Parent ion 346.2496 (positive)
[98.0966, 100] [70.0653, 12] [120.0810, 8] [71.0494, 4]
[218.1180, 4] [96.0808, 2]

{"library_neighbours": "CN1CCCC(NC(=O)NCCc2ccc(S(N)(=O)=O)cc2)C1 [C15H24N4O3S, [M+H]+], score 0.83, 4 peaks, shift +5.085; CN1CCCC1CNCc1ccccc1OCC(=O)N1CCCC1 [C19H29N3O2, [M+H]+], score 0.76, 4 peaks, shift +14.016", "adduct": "[M+H]+", "candidate_formulas": "C13H31N9S (0.0 ppm), C20H31N3O2 (+2.0 ppm), C19H36ClNO2 (-3.3 ppm), C15H31F4N3O (+5.8 ppm), C13H28FN9O (+6.5 ppm); 15 CHNOPSFCl formulas within 10 ppm", "formula": "C20H31N3O2", "precursor_ion": "C20H32N3O2+", "fragments": "218.1180 C13H16NO2+, 120.0810 C8H10N+, 98.0966 C6H12N+, 71.0494 C4H7O+, 70.0653 C4H8N+", "rdbe": "7", "groups": "amide; tertiary amine; benzene ring; piperidine", "name": "N-{2-[methyl(1-methylpiperidin-4-yl)amino]-1-phenylethyl}oxolane-2-carboxamide", "smiles": "c1cccc(C(CN(C)C2CCN(C)CC2)NC(=O)C2CCCO2)c1", "instrument": "Bruker timsTOF Pro 2", "collision_energy": "40 eV", "ccs": "188.4"}
